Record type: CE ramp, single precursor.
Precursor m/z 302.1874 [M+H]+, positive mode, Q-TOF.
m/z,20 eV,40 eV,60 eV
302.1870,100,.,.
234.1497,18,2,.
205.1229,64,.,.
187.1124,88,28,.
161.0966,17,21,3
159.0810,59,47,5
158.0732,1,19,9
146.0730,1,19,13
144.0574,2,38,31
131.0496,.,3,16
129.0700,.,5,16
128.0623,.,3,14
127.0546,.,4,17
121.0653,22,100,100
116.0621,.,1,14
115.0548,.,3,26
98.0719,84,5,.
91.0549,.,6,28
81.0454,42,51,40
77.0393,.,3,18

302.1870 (C17H24N3O2+) is most intense at low collision energy but is overtaken by 121.0653 (C8H9O+) at high collision energy.
Q: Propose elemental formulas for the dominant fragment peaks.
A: 234.1497 C14H20NO2+, 205.1229 C13H17O2+, 187.1124 C13H15O+, 161.0966 C11H13O+, 159.0810 C11H11O+, 146.0730 C8H8N3+, 131.0496 C9H7O+, 129.0700 C10H9+
Q: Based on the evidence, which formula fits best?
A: C17H23N3O2
Q: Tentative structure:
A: COc1ccc(C2(CNCc3ncc[nH]3)CCOCC2)cc1
